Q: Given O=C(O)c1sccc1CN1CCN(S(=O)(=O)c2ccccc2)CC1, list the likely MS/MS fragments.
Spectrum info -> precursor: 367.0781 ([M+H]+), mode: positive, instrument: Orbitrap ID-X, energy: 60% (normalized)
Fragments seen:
# DOMINANT (over 30%)
85.0105 [C4H5S+],141.0003 [C6H5O2S+]
# INTERMEDIATE (5 to 30%)
83.0602 [C4H7N2+],97.0105 [C5H5S+],125.0054 [C6H5OS+],138.9847 [C6H3O2S+],166.0321 [C8H8NOS+],184.0427 [C8H10NO2S+]
